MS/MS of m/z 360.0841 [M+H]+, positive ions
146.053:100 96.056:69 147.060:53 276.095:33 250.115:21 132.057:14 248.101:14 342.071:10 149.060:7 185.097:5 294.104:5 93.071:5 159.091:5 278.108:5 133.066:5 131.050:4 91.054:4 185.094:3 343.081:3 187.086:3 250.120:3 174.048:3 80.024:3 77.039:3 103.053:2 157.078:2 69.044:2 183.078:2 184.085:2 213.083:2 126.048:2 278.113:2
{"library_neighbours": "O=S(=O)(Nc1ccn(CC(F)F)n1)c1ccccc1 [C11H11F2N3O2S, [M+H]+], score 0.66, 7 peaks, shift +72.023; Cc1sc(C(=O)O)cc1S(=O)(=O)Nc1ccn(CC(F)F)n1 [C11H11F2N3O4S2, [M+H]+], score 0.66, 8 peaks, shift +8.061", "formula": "C14H15F2N3O4S", "precursor_ion": "C14H16F2N3O4S+", "smiles": "CCc1ccc(S(=O)(=O)Nc2ccn(CC(F)F)n2)cc1C(=O)O", "instrument": "Bruker timsTOF Pro 2", "collision_energy": "40 eV", "ccs": "178.5"}
